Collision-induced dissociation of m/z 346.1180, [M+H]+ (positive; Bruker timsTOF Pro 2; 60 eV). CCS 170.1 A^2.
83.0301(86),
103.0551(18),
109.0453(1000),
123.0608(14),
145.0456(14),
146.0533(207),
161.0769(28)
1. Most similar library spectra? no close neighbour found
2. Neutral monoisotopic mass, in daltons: 345.1100
3. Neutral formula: C15H15F4N3O2
4. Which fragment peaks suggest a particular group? 109.0453 = fluorobenzyl
5. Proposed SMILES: CC(CC(=O)NCc1nc(C(F)(F)F)no1)Cc1cccc(F)c1
